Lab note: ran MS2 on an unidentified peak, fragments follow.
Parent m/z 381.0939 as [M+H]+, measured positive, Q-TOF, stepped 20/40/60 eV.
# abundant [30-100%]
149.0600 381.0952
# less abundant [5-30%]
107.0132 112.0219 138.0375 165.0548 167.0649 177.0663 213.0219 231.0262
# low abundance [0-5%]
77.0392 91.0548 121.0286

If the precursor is [M+H]+, then M = 381.0939 - 1.0073 = 380.0866 Da.
How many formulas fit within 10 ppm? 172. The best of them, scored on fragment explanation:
C15H14F2N6O2S -0.2 ppm, 100%
C17H20N2O4S2 +0.5 ppm, 100%
C10H15ClF2N10S +2.0 ppm, 100%
C17H24Cl2FO2P -2.3 ppm, 95%
Candidate C17H20N2O4S2 preferred (+0.5 ppm, RDBE 9); candidates such as C15H14F2N6O2S achieve the same coverage only with more heteroatom kinds.
Assigned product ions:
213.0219 C9H9O4S+, loss of C8H12N2S
167.0649 C8H11N2S+, loss of C9H10O4S
149.0600 C9H9O2+, loss of C8H12N2O2S2
138.0375 C7H8NS+, loss of C10H13NO4S
112.0219 C5H6NS+, loss of C12H15NO4S
107.0132 C6H3O2+, loss of C11H18N2O2S2
91.0548 C7H7+, loss of C10H14N2O4S2
77.0392 C6H5+, loss of C11H16N2O4S2; phenyl
Pretty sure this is O=S(=O)(c1ccc2c(c1)OCCCO2)N1CCCC(c2nccs2)C1 - formula checks out as C17H20N2O4S2.
